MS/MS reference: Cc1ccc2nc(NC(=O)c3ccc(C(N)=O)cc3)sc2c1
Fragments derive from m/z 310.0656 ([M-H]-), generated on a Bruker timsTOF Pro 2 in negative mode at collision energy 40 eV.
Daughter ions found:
tall	162.0256
medium	120.0454, 163.0097, 164.0169, 310.0667
short	177.0127
